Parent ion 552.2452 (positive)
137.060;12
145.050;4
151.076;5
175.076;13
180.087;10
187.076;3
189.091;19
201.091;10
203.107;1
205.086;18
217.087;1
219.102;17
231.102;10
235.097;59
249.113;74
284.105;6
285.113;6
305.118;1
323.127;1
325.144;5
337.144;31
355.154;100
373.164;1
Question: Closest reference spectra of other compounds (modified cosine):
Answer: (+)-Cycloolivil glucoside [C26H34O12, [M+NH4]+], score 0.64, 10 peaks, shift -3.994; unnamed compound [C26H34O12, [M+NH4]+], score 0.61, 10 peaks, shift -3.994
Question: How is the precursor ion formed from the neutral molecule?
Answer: [M+NH4]+
Question: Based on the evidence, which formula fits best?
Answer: C27H34O11
Question: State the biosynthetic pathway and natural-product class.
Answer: Shikimates and Phenylpropanoids / Lignans / Furofuranoid lignans
Question: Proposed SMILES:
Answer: COc1ccc(C2OCC3C(c4ccc(OC5OC(CO)C(O)C(O)C5O)c(OC)c4)OCC23)cc1OC
Question: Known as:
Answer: Phillyrin
Question: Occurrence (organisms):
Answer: Forsythia suspensa, Phillyrea latifolia, Forsythia koreana and others
Question: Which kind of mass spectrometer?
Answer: Orbitrap ID-X
Question: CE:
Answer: NCE 15
